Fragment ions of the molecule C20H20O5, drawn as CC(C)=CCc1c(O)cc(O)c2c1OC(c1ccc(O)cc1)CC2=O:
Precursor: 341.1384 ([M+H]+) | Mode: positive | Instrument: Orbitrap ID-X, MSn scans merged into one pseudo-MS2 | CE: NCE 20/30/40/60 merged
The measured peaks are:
HIGH [over 30%]	165.018, 285.076
MID [5 to 30%]	53.039, 55.018, 65.002, 68.997, 81.033, 92.997, 99.008, 141.018, 183.029, 341.138
